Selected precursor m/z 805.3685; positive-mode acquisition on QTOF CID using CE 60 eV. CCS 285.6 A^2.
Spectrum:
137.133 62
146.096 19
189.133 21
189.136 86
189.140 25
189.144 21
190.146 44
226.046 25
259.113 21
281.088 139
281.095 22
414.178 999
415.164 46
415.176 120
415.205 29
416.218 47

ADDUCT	[2M+Na]+
FORMULA	C23H25N3O3
FRAGMENTS	414.178 C23H25N3NaO3+; 189.136 C10H18N2Na+
RDBE	13
SMILES	COc1ccc2nc(C(=O)NCC(O)CN3CCc4ccccc4C3)ccc2c1
